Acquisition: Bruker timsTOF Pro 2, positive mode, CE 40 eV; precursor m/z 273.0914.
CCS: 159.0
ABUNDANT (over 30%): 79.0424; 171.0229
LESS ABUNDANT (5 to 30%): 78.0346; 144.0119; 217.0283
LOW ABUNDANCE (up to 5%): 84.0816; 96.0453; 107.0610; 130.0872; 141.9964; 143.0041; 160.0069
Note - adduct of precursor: [M+H]+. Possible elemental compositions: C11H16N2O4S (+3.8 ppm), C14H13ClN4 (+4.6 ppm), C9H18FO6P (+6.0 ppm); 35 CHNOPSFCl formulas within 10 ppm. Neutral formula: C11H16N2O4S. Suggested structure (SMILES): CCC(C)N(CC(=O)O)S(=O)(=O)c1cccnc1.
